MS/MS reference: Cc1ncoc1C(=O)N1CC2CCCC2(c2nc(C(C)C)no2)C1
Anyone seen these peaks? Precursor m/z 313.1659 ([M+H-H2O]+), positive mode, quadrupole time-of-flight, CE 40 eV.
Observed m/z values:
[{176.0829, 100}|{159.0570, 5}|{133.0768, 26}|{131.0610, 8}|{96.0815, 4}|{92.0501, 6}]
CCS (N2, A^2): 183.9
